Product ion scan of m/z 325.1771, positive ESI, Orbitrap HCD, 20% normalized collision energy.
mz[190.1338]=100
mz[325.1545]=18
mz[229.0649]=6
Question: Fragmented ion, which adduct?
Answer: [M+H]+
Question: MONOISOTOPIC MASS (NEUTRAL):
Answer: 324.1699
Question: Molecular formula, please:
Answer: C17H20N6O
Question: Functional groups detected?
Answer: piperidine, imidazole, pyrimidine
Question: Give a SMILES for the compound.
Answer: Cc1cnc(N2CCC(COc3ccc4nccn4n3)CC2)nc1
